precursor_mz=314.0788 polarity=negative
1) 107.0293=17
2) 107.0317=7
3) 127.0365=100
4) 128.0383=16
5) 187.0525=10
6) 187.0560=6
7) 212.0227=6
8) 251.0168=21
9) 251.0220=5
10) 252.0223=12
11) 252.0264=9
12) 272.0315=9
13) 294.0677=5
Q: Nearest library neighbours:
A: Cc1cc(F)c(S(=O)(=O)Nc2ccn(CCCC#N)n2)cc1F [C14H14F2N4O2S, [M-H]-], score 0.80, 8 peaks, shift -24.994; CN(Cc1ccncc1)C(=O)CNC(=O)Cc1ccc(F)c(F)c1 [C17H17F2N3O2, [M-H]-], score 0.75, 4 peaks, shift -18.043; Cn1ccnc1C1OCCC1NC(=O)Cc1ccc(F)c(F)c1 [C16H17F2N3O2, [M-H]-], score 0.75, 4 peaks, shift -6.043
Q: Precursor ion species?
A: [M-H]-
Q: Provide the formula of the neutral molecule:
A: C13H15F2N3O2S
Q: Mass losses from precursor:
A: C3H6 (propene) to 272.0315
Q: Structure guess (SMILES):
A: Cc1cc(S(=O)(=O)Nc2ccn(C(C)C)n2)c(F)cc1F
Q: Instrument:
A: Bruker timsTOF Pro 2
Q: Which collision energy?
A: 40 eV
Q: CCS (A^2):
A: 169.7
